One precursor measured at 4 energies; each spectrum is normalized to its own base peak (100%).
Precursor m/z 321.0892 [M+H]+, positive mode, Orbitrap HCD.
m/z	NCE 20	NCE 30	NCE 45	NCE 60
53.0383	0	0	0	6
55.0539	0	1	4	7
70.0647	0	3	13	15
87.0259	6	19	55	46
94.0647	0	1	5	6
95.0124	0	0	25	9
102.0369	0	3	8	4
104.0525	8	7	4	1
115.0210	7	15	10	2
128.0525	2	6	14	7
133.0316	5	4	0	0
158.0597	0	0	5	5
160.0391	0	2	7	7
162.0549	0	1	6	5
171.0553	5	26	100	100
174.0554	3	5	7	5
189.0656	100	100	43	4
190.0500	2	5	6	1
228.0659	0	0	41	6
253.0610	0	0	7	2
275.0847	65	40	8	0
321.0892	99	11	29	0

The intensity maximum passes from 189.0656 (C10H9N2O2+) at low energy to 171.0553 (C10H7N2O+) at high energy.
FRAGMENTS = 275.0847 C14H15N2O2S+; 189.0656 C10H9N2O2+; 171.0553 C10H7N2O+; 128.0525 C6H10NS+; 115.0210 C5H7OS+; 95.0124 C5H3O2+; 87.0259 C4H7S+; 70.0647 C4H8N+
FORMULA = C15H16N2O4S
SMILES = CC1(C)SC(CN2C(=O)c3ccccc3C2=O)NC1C(=O)O
